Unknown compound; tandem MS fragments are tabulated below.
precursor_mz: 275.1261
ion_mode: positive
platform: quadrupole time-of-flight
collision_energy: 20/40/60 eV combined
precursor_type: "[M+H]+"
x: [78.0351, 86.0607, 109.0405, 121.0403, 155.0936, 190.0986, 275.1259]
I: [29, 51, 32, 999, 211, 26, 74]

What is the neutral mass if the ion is [M+H]+? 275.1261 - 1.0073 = 274.1188 Da.
There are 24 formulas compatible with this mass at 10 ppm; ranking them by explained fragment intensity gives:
C9H15FN6O3 -0.5 ppm, 100%
C10H19N4O3P -2.4 ppm, 100%
C12H14N6O2 +3.6 ppm, 100%
Tie-break: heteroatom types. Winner C12H14N6O2 (+3.6 ppm, RDBE 9); runner-up C9H15FN6O3 needs more element kinds.
The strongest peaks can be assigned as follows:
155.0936 C6H11N4O+, loss of C6H4N2O
121.0403 C6H5N2O+, loss of C6H10N4O
109.0405 C5H5N2O+, loss of C7H10N4O
86.0607 C4H8NO+, loss of C8H7N5O
Verdict: O=C(Nc1cccnc1)N1CC(O)C(n2ccnn2)C1 (formula C12H14N6O2).
Stereoisomers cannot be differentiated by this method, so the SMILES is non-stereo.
